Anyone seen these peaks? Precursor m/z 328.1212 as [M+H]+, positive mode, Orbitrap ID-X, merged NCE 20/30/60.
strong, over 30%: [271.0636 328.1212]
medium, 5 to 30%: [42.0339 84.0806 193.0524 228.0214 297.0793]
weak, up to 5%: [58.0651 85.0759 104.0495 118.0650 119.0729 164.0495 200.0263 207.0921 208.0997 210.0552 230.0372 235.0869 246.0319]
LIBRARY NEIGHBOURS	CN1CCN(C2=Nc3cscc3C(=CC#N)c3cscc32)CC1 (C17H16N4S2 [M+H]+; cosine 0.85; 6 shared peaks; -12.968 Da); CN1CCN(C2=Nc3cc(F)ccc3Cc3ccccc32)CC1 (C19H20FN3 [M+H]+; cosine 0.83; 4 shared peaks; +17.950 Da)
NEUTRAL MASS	327.1138
CANDIDATE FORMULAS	C18H18ClN3O (+0.3 ppm), C8H16ClF2N9O (+1.5 ppm), C12H22FNO6S (-3.9 ppm); 24 CHNOPSFCl formulas within 5 ppm
FORMULA	C18H18ClN3O
FRAGMENTS	271.0636 C15H12ClN2O+; 228.0214 C13H7ClNO+; 193.0524 C10H10ClN2+; 84.0806 C5H10N+; 42.0339 C2H4N+
NAME	loxapine
SMILES	CN1CCN(C2=Nc3ccccc3Oc3ccc(Cl)cc32)CC1
